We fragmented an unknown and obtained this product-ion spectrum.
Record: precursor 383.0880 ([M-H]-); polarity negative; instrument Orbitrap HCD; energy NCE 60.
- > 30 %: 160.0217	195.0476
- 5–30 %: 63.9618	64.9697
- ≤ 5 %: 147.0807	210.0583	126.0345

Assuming [M-H]-, subtracting the adduct gives 383.0880 + 1.0073 = 384.0953 Da for the neutral.
Entry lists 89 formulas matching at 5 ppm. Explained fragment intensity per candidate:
C17H18F2N2O4S -0.7 ppm, 100%
C11H19F2N6O3PS +2.0 ppm, 100%
C20H17FN2O3S +2.3 ppm, 100%
C10H18F2N8O2S2 -2.5 ppm, 99%
C20H20N2O2S2 -3.5 ppm, 100%
Equal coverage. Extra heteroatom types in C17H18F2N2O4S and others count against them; C20H20N2O2S2 stands (-3.5 ppm, RDBE 12).
Can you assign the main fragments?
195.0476 C10H11O2S-, loss of C10H8N2S
160.0217 C9H6NS-, loss of C11H13NO2S
64.9697 HO2S-, loss of C20H18N2S
63.9618 O2S-, loss of C20H19N2S
In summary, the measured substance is O=S(=O)(NCc1cccnc1-c1cccs1)c1ccc2c(c1)CCCC2, of composition C20H20N2O2S2.
